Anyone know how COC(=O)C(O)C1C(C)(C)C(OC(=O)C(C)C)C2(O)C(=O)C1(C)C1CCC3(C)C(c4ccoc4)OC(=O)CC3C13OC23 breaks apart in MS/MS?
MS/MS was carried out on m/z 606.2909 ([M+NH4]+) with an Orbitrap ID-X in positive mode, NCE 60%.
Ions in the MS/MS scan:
mz,intensity,formula
95.0488,100,C6H7O+
67.0540,37,C5H7+
163.0752,18,C10H11O2+
145.0647,16,C10H9O+
199.0754,14,C13H11O2+
175.0754,13,C11H11O2+
135.0802,13,C9H11O+
171.0803,12,C12H11O+
197.0960,12,C14H13O+
91.0538,11,C7H7+
185.0962,11,C13H13O+
155.0702,10,C8H11O3+
93.0697,10,C7H9+
143.0853,10,C11H11+
117.0695,10,C9H9+
127.0751,10,C7H11O2+
